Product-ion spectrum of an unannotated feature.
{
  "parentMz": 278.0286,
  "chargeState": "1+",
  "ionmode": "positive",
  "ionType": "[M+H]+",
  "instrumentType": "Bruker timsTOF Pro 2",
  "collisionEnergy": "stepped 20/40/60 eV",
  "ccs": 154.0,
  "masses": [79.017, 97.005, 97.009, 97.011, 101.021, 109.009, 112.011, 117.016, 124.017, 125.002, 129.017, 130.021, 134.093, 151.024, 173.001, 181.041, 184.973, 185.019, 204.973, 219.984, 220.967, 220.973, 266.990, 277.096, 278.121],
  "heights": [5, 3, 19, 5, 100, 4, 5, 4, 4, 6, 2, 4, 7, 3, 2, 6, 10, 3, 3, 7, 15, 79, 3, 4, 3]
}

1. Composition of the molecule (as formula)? C10H9F2NO4S
2. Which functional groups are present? carboxylic acid, sulfonamide, benzene ring, aryl fluoride
3. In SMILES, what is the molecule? O=C(O)c1c(F)ccc(S(=O)(=O)NC2CC2)c1F
